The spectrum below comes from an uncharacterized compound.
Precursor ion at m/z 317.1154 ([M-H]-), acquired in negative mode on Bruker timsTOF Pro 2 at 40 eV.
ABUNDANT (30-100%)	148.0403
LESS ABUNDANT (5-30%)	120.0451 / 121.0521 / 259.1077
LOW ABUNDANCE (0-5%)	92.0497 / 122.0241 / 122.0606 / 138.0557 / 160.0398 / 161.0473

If [M-H]- is correct, the neutral compound is 317.1154 + 1.0073 = 318.1227 Da.
Formula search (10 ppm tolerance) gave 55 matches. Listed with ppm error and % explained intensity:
C9H18N8O3S +1.3 ppm, 100%
C9H16ClFN10 -1.6 ppm, 100%
C16H18N2O5 +3.5 ppm, 100%
C14H15FN6O2 -4.3 ppm, 100%
Rather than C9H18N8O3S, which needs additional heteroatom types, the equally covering C16H18N2O5 is selected (+3.5 ppm, RDBE 9).
Interpreting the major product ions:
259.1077 C14H15N2O3-, loss of C2H2O2
148.0403 C8H6NO2-, loss of C8H11NO3
138.0557 C7H8NO2-, loss of C9H9NO3
122.0241 C6H4NO2-, loss of C10H13NO3
120.0451 C7H6NO-, loss of C9H11NO4
92.0497 C6H6N-, loss of C10H11NO5
Fragment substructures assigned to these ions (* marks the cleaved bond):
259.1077 *Oc1ccc(NC(=O)Cc2c(C)noc2C)c(C)c1
148.0403 *Oc1ccc(NC(*)=O)c(C)c1
138.0557 *C(=O)Cc1c(C)noc1C
120.0451 *Nc1ccc(O*)cc1C
Answer: 2-{4-[2-(3,5-dimethyl-1,2-oxazol-4-yl)acetamido]-3-methylphenoxy}acetic acid; C16H18N2O5; Cc1cc(OCC(=O)O)ccc1NC(=O)Cc1c(C)noc1C
